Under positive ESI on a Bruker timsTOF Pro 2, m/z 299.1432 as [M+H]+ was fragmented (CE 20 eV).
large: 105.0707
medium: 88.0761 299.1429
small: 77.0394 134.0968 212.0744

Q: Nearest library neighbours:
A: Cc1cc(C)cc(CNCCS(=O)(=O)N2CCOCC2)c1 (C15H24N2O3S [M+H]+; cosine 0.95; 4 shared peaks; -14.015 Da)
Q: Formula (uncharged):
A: C14H22N2O3S
Q: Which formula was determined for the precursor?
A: C14H23N2O3S+
Q: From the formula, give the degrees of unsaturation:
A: 5
Q: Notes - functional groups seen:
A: secondary amine; sulfonamide; benzene ring; morpholine
Q: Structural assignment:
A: Cc1ccccc1CNCCS(=O)(=O)N1CCOCC1
